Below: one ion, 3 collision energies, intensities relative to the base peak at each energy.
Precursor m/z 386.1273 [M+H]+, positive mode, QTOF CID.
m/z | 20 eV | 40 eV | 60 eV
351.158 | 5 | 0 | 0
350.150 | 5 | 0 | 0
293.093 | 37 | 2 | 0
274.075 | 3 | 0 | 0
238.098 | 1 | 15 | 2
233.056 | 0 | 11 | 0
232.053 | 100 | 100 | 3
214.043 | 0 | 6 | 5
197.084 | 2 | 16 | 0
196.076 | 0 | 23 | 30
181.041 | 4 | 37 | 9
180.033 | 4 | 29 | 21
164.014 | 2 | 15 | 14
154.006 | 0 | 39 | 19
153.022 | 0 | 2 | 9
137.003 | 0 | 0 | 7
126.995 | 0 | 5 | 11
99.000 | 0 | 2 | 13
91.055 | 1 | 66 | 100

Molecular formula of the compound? C20H20ClN3O3. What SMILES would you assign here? Clc1ccc(Oc2ccccc2)c(NCc2noc(C3CCOCC3)n2)c1. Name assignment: 5-chloro-N-{[5-(oxan-4-yl)-1,2,4-oxadiazol-3-yl]methyl}-2-phenoxyaniline.
